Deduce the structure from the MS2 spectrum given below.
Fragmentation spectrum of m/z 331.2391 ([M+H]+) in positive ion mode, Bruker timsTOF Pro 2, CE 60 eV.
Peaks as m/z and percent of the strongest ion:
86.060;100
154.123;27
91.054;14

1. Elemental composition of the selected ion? C20H31N2O2+
2. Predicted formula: C20H30N2O2
3. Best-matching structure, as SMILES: CC(C)(CNC(=O)C1COCCN1C1CCCC1)c1ccccc1
